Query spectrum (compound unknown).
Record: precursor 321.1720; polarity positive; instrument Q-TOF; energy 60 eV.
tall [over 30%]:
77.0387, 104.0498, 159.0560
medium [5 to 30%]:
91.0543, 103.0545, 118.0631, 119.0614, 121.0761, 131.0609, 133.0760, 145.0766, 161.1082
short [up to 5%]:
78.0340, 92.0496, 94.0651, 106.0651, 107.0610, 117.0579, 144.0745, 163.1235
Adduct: [M+H]+
Formula: C19H20N4O
Groups: amide; aniline nitrogen; benzene ring; pyrrolidine; pyrazole
Smiles: Cc1ccc2[nH]nc(C(=O)Nc3ccccc3N3CCCC3)c2c1
Name: 5-methyl-N-[2-(pyrrolidin-1-yl)phenyl]-1H-indazole-3-carboxamide
